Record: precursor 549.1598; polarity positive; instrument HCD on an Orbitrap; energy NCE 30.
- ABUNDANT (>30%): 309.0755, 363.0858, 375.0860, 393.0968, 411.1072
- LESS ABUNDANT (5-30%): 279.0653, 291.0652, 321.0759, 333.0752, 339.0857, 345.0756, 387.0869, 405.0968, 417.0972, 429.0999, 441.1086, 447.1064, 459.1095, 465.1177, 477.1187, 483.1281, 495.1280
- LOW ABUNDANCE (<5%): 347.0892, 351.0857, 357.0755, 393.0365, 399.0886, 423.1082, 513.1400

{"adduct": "[M+H]+", "formula": "C26H28O13", "fragments": "411.1072 C22H19O8+; 393.0968 C22H17O7+; 375.0860 C22H15O6+; 363.0858 C21H15O6+; 309.0755 C18H13O5+", "rdbe": "13", "np_class": "Shikimates and Phenylpropanoids; Flavonoids", "smiles": "c1(C2OCC(O)C(O)C2O)c(O)c(C2OC(CO)C(O)C(O)C2O)c2oc(-c3ccccc3)cc(=O)c2c1O", "name": "Chrysin 6-C-arabinoside 8-C-glucoside", "reported_from": "Scutellaria baicalensis"}
